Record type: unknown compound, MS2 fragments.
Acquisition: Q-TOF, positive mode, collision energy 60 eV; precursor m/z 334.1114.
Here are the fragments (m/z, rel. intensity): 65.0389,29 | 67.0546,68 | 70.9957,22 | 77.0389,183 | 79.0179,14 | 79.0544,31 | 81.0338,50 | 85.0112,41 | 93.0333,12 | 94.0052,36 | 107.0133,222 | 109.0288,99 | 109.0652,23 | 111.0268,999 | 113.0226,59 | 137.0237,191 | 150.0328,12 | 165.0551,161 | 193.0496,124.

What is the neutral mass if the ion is [M+H]+? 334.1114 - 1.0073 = 333.1041 Da.
69 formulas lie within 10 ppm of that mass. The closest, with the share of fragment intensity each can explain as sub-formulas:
C10H19N7O2S2 -0.1 ppm, 100%
C15H13F2N5O2 +1.2 ppm, 100%
C17H19NO4S +1.9 ppm, 100%
Tie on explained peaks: C17H19NO4S vs C10H19N7O2S2. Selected C17H19NO4S at +1.9 ppm, RDBE 9.
With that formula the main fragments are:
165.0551 C9H9O3+, loss of C8H11NOS
137.0237 C7H5O3+, loss of C10H15NOS
111.0268 C6H7S+, loss of C11H13NO4
107.0133 C6H3O2+, loss of C11H17NO2S
77.0389 C6H5+, loss of C11H15NO4S; phenyl
Fragment-to-structure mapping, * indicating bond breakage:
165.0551 *c1cc(OC)c2c(c1)OCCO2
111.0268 *Cc1sccc1C
The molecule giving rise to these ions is COc1cc(C(=O)N(C)Cc2sccc2C)cc2c1OCCO2 (C17H19NO4S).
